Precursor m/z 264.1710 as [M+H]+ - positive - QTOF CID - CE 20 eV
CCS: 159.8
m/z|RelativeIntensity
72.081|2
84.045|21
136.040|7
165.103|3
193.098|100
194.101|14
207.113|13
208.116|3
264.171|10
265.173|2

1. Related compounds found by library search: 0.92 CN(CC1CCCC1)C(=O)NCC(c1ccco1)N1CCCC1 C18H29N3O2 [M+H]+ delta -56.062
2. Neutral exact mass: 263.1634
3. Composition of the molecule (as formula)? C14H21N3O2
4. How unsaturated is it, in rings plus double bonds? 6
5. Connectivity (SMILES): O=C(NCC(c1ccco1)N1CCCC1)N1CCC1
